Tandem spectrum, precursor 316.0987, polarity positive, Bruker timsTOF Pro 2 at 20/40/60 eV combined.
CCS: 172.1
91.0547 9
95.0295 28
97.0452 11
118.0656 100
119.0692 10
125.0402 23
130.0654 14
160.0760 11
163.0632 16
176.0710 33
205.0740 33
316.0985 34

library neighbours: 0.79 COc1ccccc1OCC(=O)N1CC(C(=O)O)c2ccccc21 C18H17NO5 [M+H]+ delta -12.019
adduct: [M+H]+
neutral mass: 315.0907
formula: C17H14FNO4
fragments: 176.0710 C10H10NO2+; 118.0656 C8H8N+; 95.0295 C6H4F+
diagnostic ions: 91.0547 = benzyl/tropylium
groups: carboxylic acid; amide; benzene ring; aryl fluoride
name: 1-[2-(4-fluorophenoxy)acetyl]-2,3-dihydro-1H-indole-3-carboxylic acid
smiles: O=C(O)C1CN(C(=O)COc2ccc(F)cc2)c2ccccc21
